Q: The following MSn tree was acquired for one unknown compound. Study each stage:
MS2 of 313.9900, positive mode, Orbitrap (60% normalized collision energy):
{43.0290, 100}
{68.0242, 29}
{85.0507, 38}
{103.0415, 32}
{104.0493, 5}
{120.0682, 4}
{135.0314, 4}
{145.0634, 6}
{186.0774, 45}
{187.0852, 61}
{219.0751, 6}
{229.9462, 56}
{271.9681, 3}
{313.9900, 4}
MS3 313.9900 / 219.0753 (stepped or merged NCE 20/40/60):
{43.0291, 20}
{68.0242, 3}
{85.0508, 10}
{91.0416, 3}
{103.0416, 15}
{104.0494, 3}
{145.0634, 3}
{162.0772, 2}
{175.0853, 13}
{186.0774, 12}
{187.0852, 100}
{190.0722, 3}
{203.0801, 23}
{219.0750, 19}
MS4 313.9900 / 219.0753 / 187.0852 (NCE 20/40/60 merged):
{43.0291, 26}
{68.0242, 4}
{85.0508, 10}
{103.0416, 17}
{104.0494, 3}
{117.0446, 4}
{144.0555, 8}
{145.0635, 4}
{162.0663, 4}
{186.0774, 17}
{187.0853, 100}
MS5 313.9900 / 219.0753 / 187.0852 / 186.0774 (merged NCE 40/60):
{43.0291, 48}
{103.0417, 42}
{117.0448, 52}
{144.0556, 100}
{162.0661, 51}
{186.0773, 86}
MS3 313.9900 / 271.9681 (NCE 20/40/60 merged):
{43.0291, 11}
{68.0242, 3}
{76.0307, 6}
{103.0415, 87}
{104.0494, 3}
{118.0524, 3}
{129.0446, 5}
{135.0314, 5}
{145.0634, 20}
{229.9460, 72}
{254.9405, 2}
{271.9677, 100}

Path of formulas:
C9H9IN5+, minus CH2N2 gives C8H7IN3+
ADDUCT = [M+H]+
FORMULA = C9H8IN5
SMILES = c1(N)nc(N)nc(-c2ccc(I)cc2)n1
